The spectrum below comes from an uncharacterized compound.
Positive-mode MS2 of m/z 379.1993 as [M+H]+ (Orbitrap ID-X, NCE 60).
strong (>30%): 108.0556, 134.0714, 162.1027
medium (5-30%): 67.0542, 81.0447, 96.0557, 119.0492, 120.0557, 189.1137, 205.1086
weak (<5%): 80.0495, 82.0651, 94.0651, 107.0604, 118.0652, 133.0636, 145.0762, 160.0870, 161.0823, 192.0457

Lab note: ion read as [M+H]+, so M = 379.1993 - 1.0073 = 378.1920 Da.
formula_candidates=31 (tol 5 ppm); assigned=C19H22N8O; error=+1.0 ppm; rdbe=13
The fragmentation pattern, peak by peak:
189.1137 C10H13N4+, loss of C9H10N4O
162.1027 C9H12N3+, loss of C10H11N5O
134.0714 C7H8N3+, loss of C12H15N5O
120.0557 C6H6N3+, loss of C13H17N5O
108.0556 C5H6N3+, loss of C14H17N5O
96.0557 C4H6N3+, loss of C15H17N5O
81.0447 C4H5N2+, loss of C15H18N6O
Annotation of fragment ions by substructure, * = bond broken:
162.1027 *C1CCCN(c2cccnn2)C1
96.0557 *N(*)c1cccnn1
81.0447 *c1cccnn1
Result: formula C19H22N8O, SMILES c1cc(-c2nnn(CC(=O)NC3CCCN(c4cccnn4)C3)n2)ccc1C
Isomeric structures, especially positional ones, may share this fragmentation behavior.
